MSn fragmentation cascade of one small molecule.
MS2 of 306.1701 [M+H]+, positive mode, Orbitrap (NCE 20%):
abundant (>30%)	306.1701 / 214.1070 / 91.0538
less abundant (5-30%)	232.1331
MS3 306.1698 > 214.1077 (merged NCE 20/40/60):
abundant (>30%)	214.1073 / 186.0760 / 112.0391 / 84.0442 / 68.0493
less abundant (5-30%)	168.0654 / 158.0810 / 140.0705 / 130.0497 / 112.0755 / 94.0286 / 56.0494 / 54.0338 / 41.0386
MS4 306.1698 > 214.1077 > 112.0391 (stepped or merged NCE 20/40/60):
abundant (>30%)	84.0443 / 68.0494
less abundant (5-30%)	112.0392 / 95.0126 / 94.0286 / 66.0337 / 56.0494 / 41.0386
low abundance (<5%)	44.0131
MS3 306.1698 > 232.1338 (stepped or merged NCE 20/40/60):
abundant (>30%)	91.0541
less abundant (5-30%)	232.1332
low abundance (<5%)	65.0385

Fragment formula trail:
C17H24NO4+ -(C7H8)-> C10H16NO4+ -(C5H10O2)-> C5H6NO2+
C17H24NO4+ -(C3H6O2)-> C14H18NO2+
Question: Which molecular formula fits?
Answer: C17H23NO4
Question: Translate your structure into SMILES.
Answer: CCOC(=O)C1CCC(C(=O)OCC)N1Cc1ccccc1
